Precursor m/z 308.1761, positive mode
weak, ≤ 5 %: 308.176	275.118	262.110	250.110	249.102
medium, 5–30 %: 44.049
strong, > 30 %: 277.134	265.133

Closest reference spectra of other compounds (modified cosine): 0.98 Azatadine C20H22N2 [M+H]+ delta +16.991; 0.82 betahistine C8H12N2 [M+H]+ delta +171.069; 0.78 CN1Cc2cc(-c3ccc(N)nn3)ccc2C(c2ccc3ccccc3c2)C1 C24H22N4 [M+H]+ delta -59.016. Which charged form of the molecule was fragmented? [M+H]+. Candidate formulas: C11H23ClFN7 (+0.2 ppm), C19H21N3O (+1.2 ppm), C11H22F5N3O (+1.7 ppm), C17H26NO2P (-4.2 ppm); 9 CHNOPSFCl formulas within 5 ppm. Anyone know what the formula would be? C19H21N3O. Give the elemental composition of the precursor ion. C19H22N3O+. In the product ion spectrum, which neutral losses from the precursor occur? CH5N (methylamine) to 277.134. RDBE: 11. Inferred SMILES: CN1CCC(=C2c3ccccc3CCn3c(C=O)cnc32)CC1. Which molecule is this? Alcaftadine. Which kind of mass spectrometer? Orbitrap ID-X. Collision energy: NCE 30.
